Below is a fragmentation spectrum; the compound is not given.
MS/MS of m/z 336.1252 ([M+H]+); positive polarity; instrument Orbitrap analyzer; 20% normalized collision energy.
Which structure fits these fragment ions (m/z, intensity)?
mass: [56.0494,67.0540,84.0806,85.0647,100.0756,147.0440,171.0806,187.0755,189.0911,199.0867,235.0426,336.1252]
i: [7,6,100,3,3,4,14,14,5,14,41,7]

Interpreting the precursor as [M+H]+ gives M = 336.1252 - 1.0073, i.e. 335.1179 Da.
My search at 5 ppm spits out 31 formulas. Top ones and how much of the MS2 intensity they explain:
C11H22N5O3PS -0.5 ppm, 100%
C10H18FN7O3S +1.0 ppm, 100%
C17H21NO4S -3.6 ppm, 100%
C15H15F2N5O2 -4.3 ppm, 100%
Both C17H21NO4S and C15H15F2N5O2 account for the product ions equally. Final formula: C17H21NO4S (-3.6 ppm, RDBE 8).
How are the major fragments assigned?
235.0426 C12H11O3S+, loss of C5H11NO
171.0806 C12H11O+, loss of C5H11NO3S
84.0806 C5H10N+, loss of C12H12O4S
67.0540 C5H7+, loss of C12H15NO4S
56.0494 C3H6N+, loss of C14H16O4S
Suggested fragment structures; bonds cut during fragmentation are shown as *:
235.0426 *S(=O)(=O)c1ccc2cc(OCC)ccc2c1
171.0806 *c1ccc2cc(OCC)ccc2c1
These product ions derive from CCOc1ccc2cc(S(=O)(=O)NCC3CCCO3)ccc2c1, molecular formula C17H21NO4S.
